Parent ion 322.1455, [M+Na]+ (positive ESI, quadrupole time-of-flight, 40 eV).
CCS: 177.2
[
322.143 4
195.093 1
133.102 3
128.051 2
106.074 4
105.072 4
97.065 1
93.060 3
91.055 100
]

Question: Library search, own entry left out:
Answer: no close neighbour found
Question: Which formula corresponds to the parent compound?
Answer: C15H25NO3S
Question: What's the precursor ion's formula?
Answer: C15H25NNaO3S+
Question: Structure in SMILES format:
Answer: COC(C)CS(=O)(=O)N(C)C(c1ccccc1)C(C)C
